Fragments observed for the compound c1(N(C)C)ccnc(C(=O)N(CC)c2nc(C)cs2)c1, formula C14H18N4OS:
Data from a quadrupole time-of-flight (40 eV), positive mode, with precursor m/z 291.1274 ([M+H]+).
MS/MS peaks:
peak 79.0423 / 4 (C5H5N+), peak 92.0504 / 4 (C6H6N+), peak 93.0579 / 4, peak 94.0657 / 8, peak 106.0530 / 11 (C6H6N2+), peak 121.0766 / 100 (C7H9N2+),
peak 139.0875 / 4
